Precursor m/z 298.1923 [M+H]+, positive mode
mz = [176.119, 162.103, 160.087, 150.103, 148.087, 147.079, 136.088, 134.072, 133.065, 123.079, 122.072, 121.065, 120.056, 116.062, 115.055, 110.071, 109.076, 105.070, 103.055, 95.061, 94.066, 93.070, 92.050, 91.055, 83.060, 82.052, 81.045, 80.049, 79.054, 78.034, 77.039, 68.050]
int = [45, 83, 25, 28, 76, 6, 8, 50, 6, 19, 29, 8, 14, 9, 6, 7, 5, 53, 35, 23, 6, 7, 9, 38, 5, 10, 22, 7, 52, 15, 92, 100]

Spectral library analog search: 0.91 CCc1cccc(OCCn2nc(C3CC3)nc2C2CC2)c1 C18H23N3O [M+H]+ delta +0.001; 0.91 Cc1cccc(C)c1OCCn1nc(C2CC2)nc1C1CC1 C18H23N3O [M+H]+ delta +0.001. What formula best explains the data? C18H23N3O. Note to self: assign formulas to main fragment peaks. 176.119 C10H14N3+; 162.103 C9H12N3+; 148.087 C8H10N3+; 134.072 C7H8N3+; 105.070 C8H9+; 91.055 C7H7+; 79.054 C6H7+; 77.039 C6H5+. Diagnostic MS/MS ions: 77.039 = phenyl. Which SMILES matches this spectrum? Cc1ccc(C)c(OCCn2nc(C3CC3)nc2C2CC2)c1. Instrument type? Bruker timsTOF Pro 2. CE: 60 eV. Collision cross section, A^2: 174.5.
